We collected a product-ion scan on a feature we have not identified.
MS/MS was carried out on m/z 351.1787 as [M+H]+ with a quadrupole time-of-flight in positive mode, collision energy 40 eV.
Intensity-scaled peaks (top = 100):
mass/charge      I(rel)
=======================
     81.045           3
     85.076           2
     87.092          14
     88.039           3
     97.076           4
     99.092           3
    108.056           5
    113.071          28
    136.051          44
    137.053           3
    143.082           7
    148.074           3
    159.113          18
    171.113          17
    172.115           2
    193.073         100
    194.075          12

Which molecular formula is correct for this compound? C15H22N6O4. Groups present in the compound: tertiary amine; carbamate; piperazine; imidazole; pyrimidine. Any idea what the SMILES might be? CCOC(=O)N1CCN(Cc2nc3c([nH]2)c(=O)n(C)c(=O)n3C)CC1. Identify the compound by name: ethyl 4-[(1,3-dimethyl-2,6-dioxo-2,3,6,7-tetrahydro-1H-purin-8-yl)methyl]piperazine-1-carboxylate.
